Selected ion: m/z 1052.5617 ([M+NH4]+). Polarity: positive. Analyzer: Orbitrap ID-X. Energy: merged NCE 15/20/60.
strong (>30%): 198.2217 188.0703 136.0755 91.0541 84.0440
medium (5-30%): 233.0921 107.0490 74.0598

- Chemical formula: C47H74N10O16
- Are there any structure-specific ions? 136.0755 = tyrosine immonium, 107.0490 = hydroxybenzyl, 91.0541 = benzyl/tropylium
- Which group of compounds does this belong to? Peptidomimetics / Hybrid peptides
- Name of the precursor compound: Bacillomycin Lc 2
- SMILES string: O=C(N)CC1NC(=O)C(Cc2ccc(O)cc2)NC(=O)C(CC(N)=O)NC(=O)CC(CCCCCCCCCC(C)C)NC(=O)C(C(C)O)NC(=O)C(CO)NC(=O)C(CCC(=O)O)NC(=O)C(CO)NC1=O
- Source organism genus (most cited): Bacillus
